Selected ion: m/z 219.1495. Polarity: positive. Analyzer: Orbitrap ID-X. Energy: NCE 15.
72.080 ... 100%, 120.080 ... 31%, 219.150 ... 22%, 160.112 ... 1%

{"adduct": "[M+H]+", "candidate_formulas": "C13H18N2O (+1.4 ppm), C10H19FN2O2 (-3.8 ppm)", "formula": "C13H18N2O", "diagnostic_ions": "120.080 = phenylalanine immonium", "rdbe": "6", "groups": "lactam, secondary amine, benzene ring", "smiles": "CN1C(=O)C(Cc2ccccc2)NC1(C)C"}
